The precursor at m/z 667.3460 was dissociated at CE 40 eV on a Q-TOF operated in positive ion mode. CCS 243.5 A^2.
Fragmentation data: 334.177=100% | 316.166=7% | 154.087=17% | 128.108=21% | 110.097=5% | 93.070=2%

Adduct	[2M+H]+
Formula	C17H23N3O4
Fragments	334.177 C17H24N3O4+; 316.166 C17H22N3O3+; 154.087 C8H12NO2+; 128.108 C7H14NO+; 110.097 C7H12N+
Smiles	NC(=O)COc1cccc(CNC(=O)N2C3CCC2CC(O)C3)c1
